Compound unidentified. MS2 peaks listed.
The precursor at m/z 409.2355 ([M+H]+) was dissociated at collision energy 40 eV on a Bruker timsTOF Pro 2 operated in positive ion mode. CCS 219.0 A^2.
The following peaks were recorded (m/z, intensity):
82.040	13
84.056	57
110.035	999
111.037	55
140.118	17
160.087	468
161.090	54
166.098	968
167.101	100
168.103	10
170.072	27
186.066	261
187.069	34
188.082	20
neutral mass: 408.2274
precursor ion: C22H29N6O2+
fragments: 186.066 C10H8N3O+, 166.098 C8H12N3O+, 160.087 C9H10N3+, 110.035 C4H4N3O+, 84.056 C3H6N3+
formula: C22H28N6O2
rdbe: 12
groups: amide; benzene ring; pyrazole
smiles: CC(C)Cn1nccc1NC(=O)C(=O)Nc1cc(-c2ccccc2)nn1C(C)(C)C
